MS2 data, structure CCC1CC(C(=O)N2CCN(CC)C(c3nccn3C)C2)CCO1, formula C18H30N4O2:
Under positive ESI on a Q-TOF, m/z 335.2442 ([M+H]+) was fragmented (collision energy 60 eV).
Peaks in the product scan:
# dominant [above 30% of base peak]
83.061 84.081 113.108
# intermediate [5-30%]
67.055 93.071 95.086 97.077 111.093 112.100
# minor [below 5%]
139.123 141.092 180.127 253.191
